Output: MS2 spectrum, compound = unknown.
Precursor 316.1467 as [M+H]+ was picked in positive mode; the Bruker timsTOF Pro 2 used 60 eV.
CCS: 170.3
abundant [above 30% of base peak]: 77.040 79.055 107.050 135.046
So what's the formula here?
C17H18FN3O2
In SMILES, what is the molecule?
Cc1ccc(C(=O)N2CCN(c3ccc(F)cn3)CC2)cc1O
